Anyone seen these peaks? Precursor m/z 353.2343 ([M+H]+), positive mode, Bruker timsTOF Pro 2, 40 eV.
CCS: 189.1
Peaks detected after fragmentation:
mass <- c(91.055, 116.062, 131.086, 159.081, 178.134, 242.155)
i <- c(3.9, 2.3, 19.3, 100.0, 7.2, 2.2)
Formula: C21H28N4O
Smiles: n1c(C)cc(N2CCCC(NC(=O)c3ccc(C)c4c3CCC4)C2)n1C
